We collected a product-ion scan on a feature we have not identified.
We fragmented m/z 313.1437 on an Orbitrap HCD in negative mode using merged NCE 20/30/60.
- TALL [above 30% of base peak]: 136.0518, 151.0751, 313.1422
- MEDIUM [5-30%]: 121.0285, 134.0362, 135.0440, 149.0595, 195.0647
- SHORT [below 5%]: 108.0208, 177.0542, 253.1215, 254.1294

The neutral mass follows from [M-H]- as 313.1437 + 1.0073 = 314.1510 Da.
Even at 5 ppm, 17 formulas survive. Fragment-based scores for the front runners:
C13H23N4O3P +0.6 ppm, 95%
C12H19FN6O3 +2.3 ppm, 95%
C19H22O4 -2.7 ppm, 100%
Preferred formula C19H22O4 -- -2.7 ppm, RDBE 9, strongest fragment support.
Top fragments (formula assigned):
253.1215 C17H17O2-, loss of acetic acid (C2H4O2)
195.0647 C10H11O4-, loss of C9H10
151.0751 C9H11O2-, loss of C10H10O2
149.0595 C9H9O2-, loss of C10H12O2
136.0518 C8H8O2-, loss of C11H13O2
135.0440 C8H7O2-, loss of C11H14O2
134.0362 C8H6O2-, loss of C11H15O2
121.0285 C7H5O2-, loss of C12H16O2
Bond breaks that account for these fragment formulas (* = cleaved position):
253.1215 *Cc1ccc(OC)c(OCCCc2ccccc2)c1
195.0647 *Oc1cc(CCC(=O)O)ccc1OC
121.0285 *Oc1cc(*)ccc1OC
We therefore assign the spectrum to COc1ccc(CCC(=O)O)cc1OCCCc1ccccc1, a compound of formula C19H22O4.
